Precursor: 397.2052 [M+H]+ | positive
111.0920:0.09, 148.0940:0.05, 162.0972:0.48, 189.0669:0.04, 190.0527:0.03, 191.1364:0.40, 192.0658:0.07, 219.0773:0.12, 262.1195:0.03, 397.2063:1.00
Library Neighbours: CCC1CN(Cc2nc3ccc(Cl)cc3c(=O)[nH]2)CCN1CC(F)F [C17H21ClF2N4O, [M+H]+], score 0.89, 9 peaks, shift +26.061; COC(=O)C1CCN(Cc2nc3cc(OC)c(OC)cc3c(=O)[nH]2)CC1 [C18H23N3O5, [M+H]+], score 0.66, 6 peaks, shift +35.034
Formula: C19H26F2N4O3
Smiles: CCC1CN(Cc2nc3cc(OC)c(OC)cc3c(=O)[nH]2)CCN1CC(F)F
Instrument: Bruker timsTOF Pro 2
Collision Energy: 20/40/60 eV combined
Ccs: 196.3
